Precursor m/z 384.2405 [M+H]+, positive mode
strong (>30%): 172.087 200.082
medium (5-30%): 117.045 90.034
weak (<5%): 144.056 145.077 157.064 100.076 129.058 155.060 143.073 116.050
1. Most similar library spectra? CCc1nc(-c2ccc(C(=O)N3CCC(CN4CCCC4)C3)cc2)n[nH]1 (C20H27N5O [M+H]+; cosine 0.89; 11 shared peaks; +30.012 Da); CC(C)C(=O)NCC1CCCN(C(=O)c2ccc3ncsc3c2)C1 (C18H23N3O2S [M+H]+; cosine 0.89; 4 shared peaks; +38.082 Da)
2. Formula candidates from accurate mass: C15H35Cl2N7 (+0.3 ppm), C12H31FN9O2P (+2.6 ppm), C21H29N5O2 (+2.9 ppm), C13H34ClN9S (-3.7 ppm); 35 CHNOPSFCl formulas within 10 ppm
3. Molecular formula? C21H29N5O2
4. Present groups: amide, tertiary amine, benzene ring, piperidine, morpholine
5. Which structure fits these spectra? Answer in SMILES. CCc1nc(-c2ccc(C(=O)N3CCCC(CN4CCOCC4)C3)cc2)n[nH]1
6. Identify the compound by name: 4-{[(3R)-1-[4-(5-ethyl-1H-1,2,4-triazol-3-yl)benzoyl]piperidin-3-yl]methyl}morpholine
7. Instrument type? Bruker timsTOF Pro 2
8. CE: 60 eV
9. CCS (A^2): 201.1
